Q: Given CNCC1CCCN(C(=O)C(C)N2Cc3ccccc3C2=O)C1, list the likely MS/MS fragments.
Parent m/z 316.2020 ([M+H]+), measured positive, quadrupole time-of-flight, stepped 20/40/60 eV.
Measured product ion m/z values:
91.054 133 C7H7+
119.049 85 C8H7O+
132.045 124 C8H6NO+
160.076 999 C10H10NO+
188.071 179 C11H10NO2+
316.202 311 C18H26N3O2+
CCS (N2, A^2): 172.2
